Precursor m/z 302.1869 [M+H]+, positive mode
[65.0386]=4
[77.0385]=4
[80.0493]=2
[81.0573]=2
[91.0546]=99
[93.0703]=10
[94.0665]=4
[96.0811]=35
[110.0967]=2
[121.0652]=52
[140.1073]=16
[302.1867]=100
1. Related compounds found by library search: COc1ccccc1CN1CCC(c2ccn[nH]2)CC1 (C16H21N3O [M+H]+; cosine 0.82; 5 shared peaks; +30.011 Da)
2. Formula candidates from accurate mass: C10H23N9S (-0.3 ppm), C8H25FN7O2P (+1.6 ppm), C14H24FN3O3 (-1.8 ppm), C17H23N3O2 (+2.0 ppm); 14 CHNOPSFCl formulas within 10 ppm
3. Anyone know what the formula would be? C17H23N3O2
4. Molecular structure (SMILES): COc1ccccc1Cc1noc(CC2CCN(C)CC2)n1
5. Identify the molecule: 4-({3-[(2-methoxyphenyl)methyl]-1,2,4-oxadiazol-5-yl}methyl)-1-methylpiperidine
6. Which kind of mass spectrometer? Bruker timsTOF Pro 2
7. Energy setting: 20/40/60 eV combined
8. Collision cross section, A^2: 165.7
